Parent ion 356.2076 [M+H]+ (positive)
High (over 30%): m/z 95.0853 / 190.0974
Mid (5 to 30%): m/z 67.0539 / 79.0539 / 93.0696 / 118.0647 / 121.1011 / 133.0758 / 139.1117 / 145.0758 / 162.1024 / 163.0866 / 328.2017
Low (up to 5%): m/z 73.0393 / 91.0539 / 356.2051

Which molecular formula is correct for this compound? C19H25N5O2
MS2 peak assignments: 118.0647 C8H8N+; 95.0853 C7H11+; 67.0539 C5H7+
Q: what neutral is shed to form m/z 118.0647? C11H18N4O2
Report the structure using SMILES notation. c1cc(-c2nnn(CC(=O)NC3CCCC34CCOCC4)n2)ccc1C
Instrument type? Orbitrap ID-X
Which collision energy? merged NCE 15/20/60
